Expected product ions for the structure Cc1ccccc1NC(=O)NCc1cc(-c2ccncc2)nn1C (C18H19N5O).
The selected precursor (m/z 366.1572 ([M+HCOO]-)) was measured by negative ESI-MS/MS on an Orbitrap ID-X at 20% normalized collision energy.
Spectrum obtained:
+++ (above 30% of base peak): 320.151 [C18H18N5O-] | ++ (5-30%): 44.998, 106.066 [C7H8N-], 158.072 [C9H8N3-], 213.077 [C11H9N4O-], 231.088
